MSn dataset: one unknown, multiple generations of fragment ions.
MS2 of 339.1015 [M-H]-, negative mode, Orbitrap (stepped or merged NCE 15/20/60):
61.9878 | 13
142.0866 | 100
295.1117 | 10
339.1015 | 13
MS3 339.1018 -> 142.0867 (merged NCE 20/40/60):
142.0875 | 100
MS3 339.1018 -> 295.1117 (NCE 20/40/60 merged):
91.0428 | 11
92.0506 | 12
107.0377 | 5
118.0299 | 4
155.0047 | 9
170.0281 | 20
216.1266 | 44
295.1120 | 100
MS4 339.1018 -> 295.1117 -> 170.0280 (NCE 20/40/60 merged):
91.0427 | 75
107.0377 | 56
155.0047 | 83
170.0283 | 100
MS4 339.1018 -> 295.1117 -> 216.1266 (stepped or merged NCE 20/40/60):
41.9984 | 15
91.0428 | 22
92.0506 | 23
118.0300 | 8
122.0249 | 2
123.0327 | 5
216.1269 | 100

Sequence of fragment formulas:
C15H19N2O5S- -(C8H7NO3S)-> C7H12NO2-
C15H19N2O5S- -(CO2)-> C14H19N2O3S- -(C7H11NO)-> C7H8NO2S-
C15H19N2O5S- -(CO2)-> C14H19N2O3S- -(CH3O2S)-> C13H16N2O-
Q: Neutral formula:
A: C15H20N2O5S
Q: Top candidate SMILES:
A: CS(=O)(=O)c1ccc(NC(=O)N2CCCC(CC(=O)O)C2)cc1
